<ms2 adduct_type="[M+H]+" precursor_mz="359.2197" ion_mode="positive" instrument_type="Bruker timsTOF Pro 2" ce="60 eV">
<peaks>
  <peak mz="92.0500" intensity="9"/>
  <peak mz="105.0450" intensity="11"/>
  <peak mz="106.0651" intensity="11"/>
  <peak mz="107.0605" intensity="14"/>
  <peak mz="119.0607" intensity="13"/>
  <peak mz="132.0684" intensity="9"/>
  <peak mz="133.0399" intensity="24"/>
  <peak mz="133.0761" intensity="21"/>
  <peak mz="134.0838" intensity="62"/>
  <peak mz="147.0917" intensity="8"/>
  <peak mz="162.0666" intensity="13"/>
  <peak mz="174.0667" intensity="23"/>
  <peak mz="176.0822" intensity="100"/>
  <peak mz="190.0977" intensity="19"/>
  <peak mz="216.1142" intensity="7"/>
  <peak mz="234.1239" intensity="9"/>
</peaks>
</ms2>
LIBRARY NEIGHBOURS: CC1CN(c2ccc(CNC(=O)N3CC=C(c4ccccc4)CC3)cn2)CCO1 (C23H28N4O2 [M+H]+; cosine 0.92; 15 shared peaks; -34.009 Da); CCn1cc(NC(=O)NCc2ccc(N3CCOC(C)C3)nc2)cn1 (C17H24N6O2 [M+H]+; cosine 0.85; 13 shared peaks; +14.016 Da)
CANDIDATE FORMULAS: C18H26N6O2 (+2.0 ppm), C13H26F4N6O (+5.6 ppm), C15H32F2N2O3S (+6.3 ppm), C26H27F (+7.7 ppm), C15H27F5N4 (-8.8 ppm); 41 CHNOPSFCl formulas within 10 ppm
FORMULA: C18H26N6O2
SMILES: CC1CN(c2ccc(CNC(=O)N(C)Cc3cnn(C)c3)cn2)CCO1
